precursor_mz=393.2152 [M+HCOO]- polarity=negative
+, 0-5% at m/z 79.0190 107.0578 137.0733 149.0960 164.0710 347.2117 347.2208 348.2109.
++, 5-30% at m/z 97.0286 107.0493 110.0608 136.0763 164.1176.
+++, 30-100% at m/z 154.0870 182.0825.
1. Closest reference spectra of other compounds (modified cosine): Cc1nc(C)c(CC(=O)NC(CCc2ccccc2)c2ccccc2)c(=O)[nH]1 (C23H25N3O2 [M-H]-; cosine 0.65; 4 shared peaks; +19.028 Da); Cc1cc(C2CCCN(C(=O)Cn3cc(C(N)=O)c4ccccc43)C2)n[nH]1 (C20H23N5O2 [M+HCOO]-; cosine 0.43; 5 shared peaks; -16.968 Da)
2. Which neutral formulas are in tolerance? C18H28N4O3 (+2.5 ppm), C12H29N8O2P (+5.4 ppm), C15H32N4O3S (-7.2 ppm); 21 CHNOPSFCl formulas within 10 ppm
3. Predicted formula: C18H28N4O3
4. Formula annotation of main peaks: 347.2117 C18H27N4O3-, 182.0825 C9H12NO3-, 164.1176 C9H14N3-, 154.0870 C8H12NO2-, 137.0733 C7H9N2O-, 136.0763 C8H10NO-, 107.0493 C7H7O-, 97.0286 C5H5O2-
5. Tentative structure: Cn1cc(NC(=O)NCC2CC3CC2C(O)C3O)c(C2CCCC2)n1
6. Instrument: Bruker timsTOF Pro 2
7. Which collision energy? 40 eV
8. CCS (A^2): 200.4
